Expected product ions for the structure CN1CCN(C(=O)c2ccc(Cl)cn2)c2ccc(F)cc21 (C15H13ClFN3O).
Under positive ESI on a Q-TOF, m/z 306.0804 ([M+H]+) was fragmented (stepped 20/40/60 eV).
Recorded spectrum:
110.0405 6 C6H5FN+
111.9952 23 C5H3ClN+
139.9902 10 C6H3ClNO+
151.0672 34 C8H8FN2+
165.0827 23 C9H10FN2+
166.0906 100 C9H11FN2+
306.0810 24 C15H14ClFN3O+
